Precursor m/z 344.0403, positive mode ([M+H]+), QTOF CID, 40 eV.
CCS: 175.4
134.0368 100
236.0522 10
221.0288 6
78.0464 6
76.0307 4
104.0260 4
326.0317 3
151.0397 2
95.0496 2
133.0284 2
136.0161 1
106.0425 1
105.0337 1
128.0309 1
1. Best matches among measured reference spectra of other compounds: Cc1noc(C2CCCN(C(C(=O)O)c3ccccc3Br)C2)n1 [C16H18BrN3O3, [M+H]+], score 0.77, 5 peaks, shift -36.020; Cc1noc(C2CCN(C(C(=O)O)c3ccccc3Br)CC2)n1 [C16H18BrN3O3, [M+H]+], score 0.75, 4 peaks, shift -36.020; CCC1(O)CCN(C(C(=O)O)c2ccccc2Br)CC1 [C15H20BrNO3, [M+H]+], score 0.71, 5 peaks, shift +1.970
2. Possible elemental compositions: C18H6FN5S (+0.7 ppm), C14H11F2NO5S (+1.2 ppm), C13H15ClN3O2PS (+5.6 ppm), C12H11ClFN5O2S (+7.1 ppm); 106 CHNOPSFCl formulas within 10 ppm
3. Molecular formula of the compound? C14H11F2NO5S
4. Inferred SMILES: COc1ccc(S(=O)(=O)Nc2ccc(F)c(F)c2)cc1C(=O)O
